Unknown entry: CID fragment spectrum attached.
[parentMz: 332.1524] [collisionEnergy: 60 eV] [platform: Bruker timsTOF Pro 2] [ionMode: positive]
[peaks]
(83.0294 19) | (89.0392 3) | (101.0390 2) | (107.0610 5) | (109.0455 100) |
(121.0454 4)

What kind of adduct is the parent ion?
[M+H]+
Empirical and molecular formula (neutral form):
C16H18FN5O2
Functional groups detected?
amide, secondary amine, benzene ring, morpholine, pyrrolidine, aryl fluoride
Give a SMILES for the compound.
O=C(c1cn(Cc2cccc(F)c2)nn1)N1CCOC2CNCC21
So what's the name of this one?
4-[(4aR,7aS)-octahydropyrrolo[3,4-b][1,4]oxazine-4-carbonyl]-1-[(3-fluorophenyl)methyl]-1H-1,2,3-triazole
